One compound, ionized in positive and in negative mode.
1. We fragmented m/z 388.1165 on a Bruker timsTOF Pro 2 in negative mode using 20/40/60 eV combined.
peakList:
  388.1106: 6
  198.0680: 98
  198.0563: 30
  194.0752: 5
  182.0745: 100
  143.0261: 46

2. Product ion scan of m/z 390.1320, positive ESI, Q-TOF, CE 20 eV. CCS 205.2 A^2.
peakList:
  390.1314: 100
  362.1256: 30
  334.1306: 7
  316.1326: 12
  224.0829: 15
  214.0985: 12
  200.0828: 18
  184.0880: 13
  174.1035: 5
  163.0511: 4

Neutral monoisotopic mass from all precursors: 389.1238 from 388.1165 as [M-H]-; 389.1247 from 390.1320 as [M+H]+.
- Composition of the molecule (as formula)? C19H15N7O3
- What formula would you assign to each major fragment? from the [M-H]- precursor, 198.0680 C11H8N3O-
- Please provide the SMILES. Cc1ccc(-c2ncc[nH]2)cc1NC(=O)c1cn(-c2cccc([N+](=O)[O-])c2)nn1
